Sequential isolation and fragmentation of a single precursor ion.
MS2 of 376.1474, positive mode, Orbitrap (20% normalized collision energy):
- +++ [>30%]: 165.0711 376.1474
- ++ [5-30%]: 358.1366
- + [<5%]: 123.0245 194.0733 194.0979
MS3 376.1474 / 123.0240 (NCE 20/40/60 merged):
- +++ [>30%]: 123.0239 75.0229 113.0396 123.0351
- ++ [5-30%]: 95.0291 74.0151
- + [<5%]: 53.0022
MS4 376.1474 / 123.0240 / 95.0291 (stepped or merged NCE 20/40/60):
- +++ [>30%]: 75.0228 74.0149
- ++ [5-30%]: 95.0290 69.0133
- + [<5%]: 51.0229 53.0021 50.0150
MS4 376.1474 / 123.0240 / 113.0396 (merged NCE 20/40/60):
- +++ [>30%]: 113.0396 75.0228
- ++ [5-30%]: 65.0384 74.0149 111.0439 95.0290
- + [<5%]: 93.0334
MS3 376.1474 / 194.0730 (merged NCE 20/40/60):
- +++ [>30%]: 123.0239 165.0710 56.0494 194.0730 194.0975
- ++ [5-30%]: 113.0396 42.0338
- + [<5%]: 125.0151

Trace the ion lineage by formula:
C21H24ClFNO2+, minus C14H20ClNO gives C7H4FO+, minus CO gives C6H4F+
C21H24ClFNO2+, minus C10H11FO2 gives C11H13ClN+
{"adduct": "[M+H]+", "formula": "C21H23ClFNO2", "smiles": "O=C(CCCN1CCC(O)(c2ccc(Cl)cc2)CC1)c1ccc(F)cc1", "name": "haloperidol"}
